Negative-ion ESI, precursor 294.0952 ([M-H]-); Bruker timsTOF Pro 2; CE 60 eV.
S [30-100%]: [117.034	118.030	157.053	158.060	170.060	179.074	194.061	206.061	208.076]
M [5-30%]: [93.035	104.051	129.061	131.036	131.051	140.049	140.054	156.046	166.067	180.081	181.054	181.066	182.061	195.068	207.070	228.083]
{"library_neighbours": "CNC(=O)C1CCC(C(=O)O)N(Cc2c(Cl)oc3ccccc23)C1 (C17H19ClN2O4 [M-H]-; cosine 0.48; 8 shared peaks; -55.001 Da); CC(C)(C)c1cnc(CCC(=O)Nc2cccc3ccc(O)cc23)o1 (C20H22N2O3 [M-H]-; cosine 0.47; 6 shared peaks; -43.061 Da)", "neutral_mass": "295.1020", "formula": "C15H15F2NO3", "fragments": "208.076 C14H10NO-, 195.068 C13H9NO-, 170.060 C11H8NO-, 158.060 C10H8NO-, 117.034 C8H5O-", "smiles": "o1cc(CN2CCC(C(=O)O)C(F)(F)C2)c2ccccc12"}
